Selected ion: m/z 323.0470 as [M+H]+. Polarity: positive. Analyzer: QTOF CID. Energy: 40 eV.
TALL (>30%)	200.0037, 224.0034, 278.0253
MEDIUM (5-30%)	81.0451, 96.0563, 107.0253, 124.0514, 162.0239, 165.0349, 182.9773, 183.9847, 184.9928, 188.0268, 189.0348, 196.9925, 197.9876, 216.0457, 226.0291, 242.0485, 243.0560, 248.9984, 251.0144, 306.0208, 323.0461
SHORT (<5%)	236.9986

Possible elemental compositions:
C14H12Cl2N4O (+2.8 ppm), C16H12ClFO4 (-3.4 ppm), C8H19ClN2O5S2 (-8.3 ppm), C8H10F4N2O7 (-8.4 ppm); 103 CHNOPSFCl formulas within 10 ppm
So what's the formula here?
C14H12Cl2N4O
Q: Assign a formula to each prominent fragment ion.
306.0208 C14H10Cl2N3O+; 278.0253 C13H10Cl2N3+; 248.9984 C12H7Cl2N2+; 200.0037 C9H8Cl2N+; 197.9876 C9H6Cl2N+; 182.9773 C9H5Cl2+; 124.0514 C5H6N3O+; 96.0563 C4H6N3+
Detected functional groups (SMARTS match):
amide, benzene ring, aryl chloride
Give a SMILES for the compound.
NC(=O)c1cncc(N2CCc3c(Cl)cc(Cl)cc3C2)n1
